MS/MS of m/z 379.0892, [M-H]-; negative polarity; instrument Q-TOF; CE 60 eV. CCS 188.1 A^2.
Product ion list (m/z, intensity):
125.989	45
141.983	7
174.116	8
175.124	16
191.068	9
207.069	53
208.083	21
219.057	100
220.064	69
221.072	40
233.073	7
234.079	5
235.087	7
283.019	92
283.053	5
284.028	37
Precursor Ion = C18H20ClN2O3S-
Fragments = 175.124 C11H15N2-; 174.116 C11H14N2-
Formula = C18H21ClN2O3S
Smiles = CCCN1Cc2cccc(NS(=O)(=O)c3cc(OC)ccc3Cl)c2C1
Name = 2-chloro-5-methoxy-N-(2-propyl-2,3-dihydro-1H-isoindol-4-yl)benzene-1-sulfonamide
